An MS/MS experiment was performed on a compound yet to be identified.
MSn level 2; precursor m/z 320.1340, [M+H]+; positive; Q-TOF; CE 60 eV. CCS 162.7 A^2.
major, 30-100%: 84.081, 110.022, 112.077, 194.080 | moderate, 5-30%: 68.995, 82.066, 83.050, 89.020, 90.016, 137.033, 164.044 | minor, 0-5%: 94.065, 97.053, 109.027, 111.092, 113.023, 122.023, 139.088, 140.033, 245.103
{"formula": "C12H16F3N5O2", "smiles": "C(CNC(=O)C1(C)CCN(C)C1=O)(n1cncn1)C(F)(F)F"}
